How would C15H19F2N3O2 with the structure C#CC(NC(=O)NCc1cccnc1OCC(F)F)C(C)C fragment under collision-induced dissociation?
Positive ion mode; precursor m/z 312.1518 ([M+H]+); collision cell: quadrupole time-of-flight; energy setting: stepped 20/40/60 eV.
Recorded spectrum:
m/z	norm. int.	annotation
80.050	2.6
92.050	39.3	C6H6N+
108.045	2.3
110.041	4.3
124.056	2.7
144.063	4.6	C7H8F2N+
160.058	7.2	C7H8F2NO+
172.058	100.0	C8H8F2NO+
189.084	11.3	C8H11F2N2O+
312.152	25.3	C15H20F2N3O2+
CCS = 168.4
